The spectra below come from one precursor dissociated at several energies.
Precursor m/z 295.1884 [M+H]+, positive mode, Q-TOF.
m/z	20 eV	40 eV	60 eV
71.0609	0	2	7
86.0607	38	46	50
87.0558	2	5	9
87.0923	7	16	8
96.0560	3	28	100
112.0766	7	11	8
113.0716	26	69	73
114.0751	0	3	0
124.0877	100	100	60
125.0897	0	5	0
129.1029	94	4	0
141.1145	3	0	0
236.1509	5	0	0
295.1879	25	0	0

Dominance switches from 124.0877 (C6H10N3+) to 96.0560 (C4H6N3+) across the collision energy range.
Interpreted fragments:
129.1029 C6H13N2O+; 124.0877 C6H10N3+; 113.0716 C5H9N2O+; 112.0766 C6H10NO+; 96.0560 C4H6N3+; 87.0923 C4H11N2+; 86.0607 C4H8NO+
What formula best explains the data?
C13H22N6O2
Structure, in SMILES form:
CCn1nc(C)c(CNC(=O)N2CCNC(=O)CC2C)n1
